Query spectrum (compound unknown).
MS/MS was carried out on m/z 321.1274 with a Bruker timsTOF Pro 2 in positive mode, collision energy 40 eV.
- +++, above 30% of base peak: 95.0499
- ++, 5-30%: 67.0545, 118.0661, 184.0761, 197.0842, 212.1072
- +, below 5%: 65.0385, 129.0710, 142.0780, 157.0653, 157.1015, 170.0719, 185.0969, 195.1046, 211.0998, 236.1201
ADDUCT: [M+H]+
FORMULA: C16H20N2O3S
SMILES: CN(C)S(=O)(=O)c1ccc2c(c1)N(C(=O)C1=CCCC1)CC2
